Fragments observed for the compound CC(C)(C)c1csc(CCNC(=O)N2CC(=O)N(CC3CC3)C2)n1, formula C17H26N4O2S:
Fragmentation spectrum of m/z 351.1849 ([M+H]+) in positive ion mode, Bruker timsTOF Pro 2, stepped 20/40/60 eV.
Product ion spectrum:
138.0380 / 2 (C7H8NS+), 140.0537 / 2 (C7H10NS+), 152.0536 / 9 (C8H10NS+), 153.0614 / 15 (C8H11NS+), 155.0772 / 6 (C8H13NS+), 168.0851 / 52 (C9H14NS+), 211.0911 / 100 (C10H15N2OS+), 351.1858 / 11 (C17H27N4O2S+)
Ion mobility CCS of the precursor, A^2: 190.7
